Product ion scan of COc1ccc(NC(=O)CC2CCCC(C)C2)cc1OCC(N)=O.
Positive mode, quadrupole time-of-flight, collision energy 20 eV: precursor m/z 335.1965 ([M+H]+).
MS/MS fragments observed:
30-100%: 278.176 [C16H24NO3+] / 290.176 [C17H24NO3+] / 335.197 [C18H27N2O4+]. 5-30%: 152.071 [C8H10NO2+] / 180.066 [C9H10NO3+].
CCS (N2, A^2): 184.6
